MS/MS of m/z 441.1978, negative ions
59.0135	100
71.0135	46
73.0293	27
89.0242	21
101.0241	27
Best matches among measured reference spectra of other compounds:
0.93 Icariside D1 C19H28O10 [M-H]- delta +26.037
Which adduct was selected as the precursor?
[M-H]-
Formula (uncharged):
C18H34O12
Marker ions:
59.0135 = acetate or sugar cross-ring ion
Compound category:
Fatty acyl glycosides
SMILES:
CC(C)C(O)(CO)CCOC1OC(COC2OCC(O)(CO)C2O)C(O)C(O)C1O
Which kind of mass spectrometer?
Orbitrap ID-X
Collision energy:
NCE 60%
